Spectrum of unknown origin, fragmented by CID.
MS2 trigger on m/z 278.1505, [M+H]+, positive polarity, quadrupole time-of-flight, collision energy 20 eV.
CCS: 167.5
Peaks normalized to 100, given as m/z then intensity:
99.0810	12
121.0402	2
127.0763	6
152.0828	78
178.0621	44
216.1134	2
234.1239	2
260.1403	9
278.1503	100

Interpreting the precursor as [M+H]+ gives M = 278.1505 - 1.0073, i.e. 277.1432 Da.
Q: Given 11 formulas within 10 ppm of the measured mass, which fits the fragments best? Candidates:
C14H19N3O3 +2.1 ppm, 100%
C12H24NO4P -3.9 ppm, 100%
C13H24ClNO3 -4.5 ppm, 100%
C8H20N7O2P +5.8 ppm, 70%
C12H16FN7 -6.8 ppm, 61%
Tie-break: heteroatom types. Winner C14H19N3O3 (+2.1 ppm, RDBE 7); runner-up C12H24NO4P needs more element kinds.
The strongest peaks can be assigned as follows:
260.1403 C14H18N3O2+, loss of water (H2O)
178.0621 C8H8N3O2+, loss of C6H12O
152.0828 C7H10N3O+, loss of C7H10O2
127.0763 C7H11O2+, loss of C7H9N3O
99.0810 C6H11O+, loss of C8H9N3O2
Compound: N-methyl-6-(2-methyloxane-3-amido)pyridine-3-carboxamide. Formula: C14H19N3O3. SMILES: c1nc(NC(=O)C2CCCOC2C)ccc1C(=O)NC.
